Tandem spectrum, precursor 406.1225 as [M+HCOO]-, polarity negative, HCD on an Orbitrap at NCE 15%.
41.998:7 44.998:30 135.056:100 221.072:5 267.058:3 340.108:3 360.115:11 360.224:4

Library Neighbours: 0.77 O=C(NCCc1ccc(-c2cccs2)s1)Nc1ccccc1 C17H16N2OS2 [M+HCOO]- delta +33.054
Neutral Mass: 361.1238
Formula: C18H17F2N3O3
Fragments: 360.115 C18H16F2N3O3-, 135.056 C7H7N2O-, 41.998 CNO-
Smiles: COc1cc(F)c(C2CNC(=O)C2NC(=O)Nc2ccccc2)c(F)c1
